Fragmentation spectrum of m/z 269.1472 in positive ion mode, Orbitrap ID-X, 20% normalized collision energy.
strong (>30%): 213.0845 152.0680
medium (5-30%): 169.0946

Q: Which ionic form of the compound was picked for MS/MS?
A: [M+H]+
Q: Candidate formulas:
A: C11H19F3N2O2 (+0.2 ppm), C16H22ClF (+1.9 ppm), C14H21FN2S (-3.8 ppm); 8 CHNOPSFCl formulas within 5 ppm
Q: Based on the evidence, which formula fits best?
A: C11H19F3N2O2
Q: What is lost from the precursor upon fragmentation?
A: C4H8 (butene) to 213.0845; C5H8O2 (a Boc group, as isobutene + CO2) to 169.0946
Q: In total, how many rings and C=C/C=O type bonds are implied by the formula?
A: 2
Q: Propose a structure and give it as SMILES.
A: CC(C)(C)OC(=O)NC1CNCC(C(F)(F)F)C1
